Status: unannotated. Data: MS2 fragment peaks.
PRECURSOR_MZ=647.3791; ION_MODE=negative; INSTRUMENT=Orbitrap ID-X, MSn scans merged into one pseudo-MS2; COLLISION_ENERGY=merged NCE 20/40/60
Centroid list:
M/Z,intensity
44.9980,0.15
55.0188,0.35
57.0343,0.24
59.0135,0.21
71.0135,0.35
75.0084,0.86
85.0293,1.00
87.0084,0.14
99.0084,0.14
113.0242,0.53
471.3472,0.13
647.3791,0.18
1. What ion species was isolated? [M-H]-
2. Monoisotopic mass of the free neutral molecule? 648.3873
3. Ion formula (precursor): C36H55O10-
4. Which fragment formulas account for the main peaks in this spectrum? 113.0242 C5H5O3-, 85.0293 C4H5O2-, 75.0084 C2H3O3-, 71.0135 C3H3O2-, 55.0188 C3H3O-
5. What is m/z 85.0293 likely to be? C4H5O2-
6. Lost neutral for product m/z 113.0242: C31H50O7
7. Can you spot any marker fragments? 113.0242 = hexuronic-acid or hexose ring fragment, 59.0135 = acetate or sugar cross-ring ion
8. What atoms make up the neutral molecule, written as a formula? C36H56O10
9. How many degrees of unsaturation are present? 9
10. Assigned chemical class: Terpene glycosides
11. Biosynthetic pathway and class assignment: Terpenoids / Triterpenoids / Oleanane triterpenoids
12. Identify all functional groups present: carboxylic acid; alcohol; glycoside
13. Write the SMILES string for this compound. CC1(C)CCC2(C(=O)O)CCC3(C)C(=CCC4C5(C)CCC(OC6OC(C(=O)O)C(O)C(O)C6O)C(C)(CO)C5CCC43C)C2C1
14. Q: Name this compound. Olean-12-en-28-oic acid, 3-(beta-D-glucopyranuronosyloxy)-23-hydroxy-, (3beta,5xi,9xi,18xi)-
